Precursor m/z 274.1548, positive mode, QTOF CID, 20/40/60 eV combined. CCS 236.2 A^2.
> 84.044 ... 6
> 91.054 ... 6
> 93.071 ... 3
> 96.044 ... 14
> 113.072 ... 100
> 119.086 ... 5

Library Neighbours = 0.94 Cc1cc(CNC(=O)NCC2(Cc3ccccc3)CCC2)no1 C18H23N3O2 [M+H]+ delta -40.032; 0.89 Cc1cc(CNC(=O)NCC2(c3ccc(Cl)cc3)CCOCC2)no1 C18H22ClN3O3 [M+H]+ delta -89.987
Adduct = [M+H]+
Neutral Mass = 273.1477
Formula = C15H19N3O2
Fragments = 113.072 C5H9N2O+; 96.044 C5H6NO+; 84.044 C4H6NO+
Diagnostic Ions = 91.054 = benzyl/tropylium
Smiles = Cc1cc(CNC(=O)NCCc2ccccc2C)no1
